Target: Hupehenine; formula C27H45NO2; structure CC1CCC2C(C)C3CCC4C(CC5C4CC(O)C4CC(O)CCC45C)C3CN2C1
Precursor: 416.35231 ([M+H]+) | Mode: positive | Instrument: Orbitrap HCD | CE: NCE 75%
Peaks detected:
above 30% of base peak	98.09602 [C6H12N+], 119.08509 [C9H11+], 416.35280 [C27H46NO2+]
5-30%	81.06948 [C6H9+], 91.05381 [C7H7+], 95.08510 [C7H11+], 107.08512 [C8H11+]
